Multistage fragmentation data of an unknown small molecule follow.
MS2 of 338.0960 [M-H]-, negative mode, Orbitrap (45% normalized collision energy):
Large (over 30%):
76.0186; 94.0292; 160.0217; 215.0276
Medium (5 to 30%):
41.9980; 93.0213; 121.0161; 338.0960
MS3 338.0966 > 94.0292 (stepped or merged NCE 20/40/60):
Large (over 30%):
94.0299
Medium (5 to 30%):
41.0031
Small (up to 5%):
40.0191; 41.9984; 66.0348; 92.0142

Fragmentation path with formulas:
C18H16N3O2S- -(C13H12N2OS)-> C5H4NO-
{"formula": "C18H17N3O2S", "smiles": "CCOc1ccc(C(=O)NCc2cncc(-c3cccs3)c2)cn1"}
